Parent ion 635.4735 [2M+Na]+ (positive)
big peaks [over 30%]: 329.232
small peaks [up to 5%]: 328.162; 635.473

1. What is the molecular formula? C17H30N4O
2. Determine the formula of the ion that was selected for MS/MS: C34H60N8NaO2+
3. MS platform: Bruker timsTOF Pro 2
4. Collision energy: 20 eV
5. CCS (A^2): 250.2
